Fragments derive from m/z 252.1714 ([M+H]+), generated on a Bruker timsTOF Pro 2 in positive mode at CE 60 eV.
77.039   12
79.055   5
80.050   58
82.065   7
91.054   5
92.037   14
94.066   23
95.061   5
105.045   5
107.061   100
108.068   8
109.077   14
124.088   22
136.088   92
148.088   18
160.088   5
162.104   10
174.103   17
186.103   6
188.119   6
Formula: C13H21N3O2
Smiles: Cc1cnc(NCC(CO)C2CCOC2)nc1C
